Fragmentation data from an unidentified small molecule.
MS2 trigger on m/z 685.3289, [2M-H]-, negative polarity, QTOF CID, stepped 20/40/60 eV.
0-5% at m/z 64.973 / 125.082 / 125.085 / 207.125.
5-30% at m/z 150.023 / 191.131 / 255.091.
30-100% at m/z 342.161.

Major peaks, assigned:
191.131 C10H15N4-, 150.023 C4H8NO3S-, 125.082 C5H9N4-
Molecular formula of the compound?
C14H25N5O3S
How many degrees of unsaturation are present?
5
List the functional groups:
tertiary amine, sulfonamide, piperidine, morpholine
SMILES:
C1COCCN1S(=O)(=O)C1CCCN(Cc2n[nH]c(CC)n2)C1
